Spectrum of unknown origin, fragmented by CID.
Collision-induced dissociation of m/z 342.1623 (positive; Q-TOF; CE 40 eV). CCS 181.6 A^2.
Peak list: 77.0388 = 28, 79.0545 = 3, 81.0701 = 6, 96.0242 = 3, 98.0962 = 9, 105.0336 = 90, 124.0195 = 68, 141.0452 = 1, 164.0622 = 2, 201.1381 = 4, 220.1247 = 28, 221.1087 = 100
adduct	[M+H]+
formula	C19H20FN3O2
smiles	O=C(NCC1CCCCN1C(=O)c1ccncc1F)c1ccccc1
